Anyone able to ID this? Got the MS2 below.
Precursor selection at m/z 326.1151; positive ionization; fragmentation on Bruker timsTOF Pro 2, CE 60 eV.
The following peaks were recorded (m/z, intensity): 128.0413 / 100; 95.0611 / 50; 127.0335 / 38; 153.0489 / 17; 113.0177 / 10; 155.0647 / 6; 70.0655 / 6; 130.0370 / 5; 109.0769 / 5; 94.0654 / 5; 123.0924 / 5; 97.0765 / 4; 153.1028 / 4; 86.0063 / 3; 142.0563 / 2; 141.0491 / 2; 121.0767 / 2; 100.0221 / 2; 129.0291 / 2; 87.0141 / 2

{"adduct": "[M+H]+", "neutral_mass": "325.1072", "precursor_ion": "C12H19F3N3O2S+", "fragments": "153.1028 C8H13N2O+; 97.0765 C5H9N2+; 94.0654 C6H8N+", "formula": "C12H18F3N3O2S", "rdbe": "4", "groups": "amide; methoxy; thioether; imidazole; trifluoromethyl", "name": "2-{[1-(2-methoxyethyl)-4,5-dimethyl-1H-imidazol-2-yl]sulfanyl}-N-(2,2,2-trifluoroethyl)acetamide", "smiles": "COCCn1c(SCC(=O)NCC(F)(F)F)nc(C)c1C"}
